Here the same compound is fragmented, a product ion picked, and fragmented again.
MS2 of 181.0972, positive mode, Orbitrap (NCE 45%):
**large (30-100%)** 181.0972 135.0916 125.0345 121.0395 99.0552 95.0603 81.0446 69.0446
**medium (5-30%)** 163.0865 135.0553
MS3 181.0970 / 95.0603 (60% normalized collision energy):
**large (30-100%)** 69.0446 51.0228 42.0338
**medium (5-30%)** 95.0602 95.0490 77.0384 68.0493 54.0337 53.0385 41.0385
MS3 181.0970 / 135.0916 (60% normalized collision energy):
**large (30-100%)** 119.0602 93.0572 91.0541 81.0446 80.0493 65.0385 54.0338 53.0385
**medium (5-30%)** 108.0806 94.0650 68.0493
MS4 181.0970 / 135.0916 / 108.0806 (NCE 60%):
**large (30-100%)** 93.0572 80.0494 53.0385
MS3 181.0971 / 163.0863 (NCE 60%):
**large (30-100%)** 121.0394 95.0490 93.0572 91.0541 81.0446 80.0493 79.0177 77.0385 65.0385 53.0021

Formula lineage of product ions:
C9H13N2O2+, minus C4H6O2 gives C5H7N2+
C9H13N2O2+, minus CH2O2 gives C8H11N2+, minus CHN gives C7H10N+
C9H13N2O2+, minus H2O gives C9H11N2O+
{"adduct": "[M+H]+", "formula": "C9H12N2O2", "smiles": "CC1CCn2ncc(C(=O)O)c2C1", "name": "5-methyl-4H,5H,6H,7H-pyrazolo[1,5-a]pyridine-3-carboxylic acid"}
